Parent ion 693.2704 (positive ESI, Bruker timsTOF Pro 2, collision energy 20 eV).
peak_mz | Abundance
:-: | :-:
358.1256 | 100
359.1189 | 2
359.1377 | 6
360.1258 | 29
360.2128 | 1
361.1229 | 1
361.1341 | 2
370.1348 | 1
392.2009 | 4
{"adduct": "[2M+Na]+", "neutral_mass": "335.1401", "formula": "C17H22ClN3O2"}
